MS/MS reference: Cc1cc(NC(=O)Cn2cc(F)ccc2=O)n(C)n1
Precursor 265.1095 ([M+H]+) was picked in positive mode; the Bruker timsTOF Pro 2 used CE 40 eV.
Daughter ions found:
95.0610,92
96.0245,47 = C5H3FN+
97.0638,102
98.0404,625 = C5H5FN+
112.0874,1000 = C5H10N3+
124.0871,95 = C6H10N3+
126.0354,570 = C6H5FNO+
138.0668,38
154.0304,123 = C7H5FNO2+
Collision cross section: 157.5
